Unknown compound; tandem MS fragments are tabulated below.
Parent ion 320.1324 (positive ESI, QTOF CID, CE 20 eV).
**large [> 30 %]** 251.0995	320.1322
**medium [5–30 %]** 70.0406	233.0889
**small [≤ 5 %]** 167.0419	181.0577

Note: [M+H]+ assumed; M = 320.1324 - 1.0073 = 319.1251 Da.
For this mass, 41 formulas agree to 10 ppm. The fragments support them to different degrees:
C10H21N7OS2 +0.7 ppm, 93%
C14H22FNO4S -0.7 ppm, 91%
C12H16F3N5O2 -1.5 ppm, 93%
C15H15F2N5O +2.1 ppm, 93%
C10H21N7OS2 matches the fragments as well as C15H15F2N5O; still, the formula is C15H15F2N5O (+2.1 ppm, RDBE 10).
Breaking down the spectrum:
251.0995 C13H13F2N2O+, loss of C2H3N3
233.0889 C13H11F2N2+, loss of C2H5N3O
167.0419 C8H5F2N2+, loss of C7H11N3O
70.0406 C2H4N3+, loss of C13H12F2N2O
Suggested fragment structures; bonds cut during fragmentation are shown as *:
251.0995 *CC1(O)CCCN(c2c(F)cc(C#N)cc2F)C1
233.0889 *CC1(*)CCCN(c2c(F)cc(C#N)cc2F)C1
70.0406 *n1ccnn1
Solution: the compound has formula C15H15F2N5O and SMILES N#Cc1cc(F)c(N2CCCC(O)(Cn3ccnn3)C2)c(F)c1.
